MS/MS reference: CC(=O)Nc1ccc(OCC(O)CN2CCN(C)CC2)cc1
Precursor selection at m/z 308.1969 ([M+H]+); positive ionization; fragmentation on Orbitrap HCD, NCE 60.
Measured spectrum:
42.0339 : 7; 56.0495 : 11; 58.0651 : 33; 70.0651 : 100; 71.0730 : 7; 84.0809 : 9; 97.0762 : 8; 98.0840 : 21; 113.1076 : 36; 114.0916 : 14; 122.0603 : 7; 148.0761 : 9
